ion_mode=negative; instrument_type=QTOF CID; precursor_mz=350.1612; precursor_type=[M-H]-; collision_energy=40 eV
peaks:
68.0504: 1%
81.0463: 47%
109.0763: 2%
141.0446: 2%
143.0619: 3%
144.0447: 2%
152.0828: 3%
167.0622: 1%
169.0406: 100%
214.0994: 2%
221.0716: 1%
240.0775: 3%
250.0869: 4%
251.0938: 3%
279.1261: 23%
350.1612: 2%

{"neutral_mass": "351.1695", "precursor_ion": "C19H20N5O2-", "fragments": "279.1261 C16H15N4O-; 251.0938 C14H11N4O-; 169.0406 C10H5N2O-; 152.0828 C7H10N3O-; 81.0463 C4H5N2-", "formula": "C19H21N5O2", "rdbe": "12", "groups": "amide, benzene ring, pyridine, pyrazole", "smiles": "CCNC(=O)c1cc(NC(=O)c2cc(C)nn2CC)nc2ccccc12"}
